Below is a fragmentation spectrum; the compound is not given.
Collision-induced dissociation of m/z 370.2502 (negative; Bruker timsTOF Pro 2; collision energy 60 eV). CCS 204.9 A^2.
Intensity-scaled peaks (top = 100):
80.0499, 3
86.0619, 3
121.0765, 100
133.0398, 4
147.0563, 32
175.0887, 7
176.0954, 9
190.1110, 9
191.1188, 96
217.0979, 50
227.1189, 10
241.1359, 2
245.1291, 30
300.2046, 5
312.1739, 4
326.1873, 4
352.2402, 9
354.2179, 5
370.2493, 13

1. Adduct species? [M-H]-
2. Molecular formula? C22H33N3O2
3. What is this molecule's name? N-[2-methyl-5-(2-methylpropanamido)phenyl]-8-(propan-2-yl)-8-azabicyclo[3.2.1]octane-3-carboxamide
4. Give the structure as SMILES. Cc1ccc(NC(=O)C(C)C)cc1NC(=O)C1CC2CCC(C1)N2C(C)C
